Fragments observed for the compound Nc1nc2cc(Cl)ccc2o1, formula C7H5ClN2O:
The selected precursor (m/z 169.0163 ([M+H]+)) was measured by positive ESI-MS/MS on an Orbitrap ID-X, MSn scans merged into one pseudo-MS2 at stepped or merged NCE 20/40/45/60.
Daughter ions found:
# DOMINANT (over 30%)
98.9994, 169.0162 [C7H6ClN2O+]
# INTERMEDIATE (5 to 30%)
63.0228, 72.9838, 114.0103, 126.9942, 134.0474 [C7H6N2O+]
# MINOR (up to 5%)
79.0415
